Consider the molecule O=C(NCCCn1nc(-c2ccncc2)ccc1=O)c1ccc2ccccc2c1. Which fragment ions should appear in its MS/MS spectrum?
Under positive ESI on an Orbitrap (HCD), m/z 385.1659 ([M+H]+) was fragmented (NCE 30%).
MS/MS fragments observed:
155.0492 100
212.1073 9
214.0978 10
385.1662 2
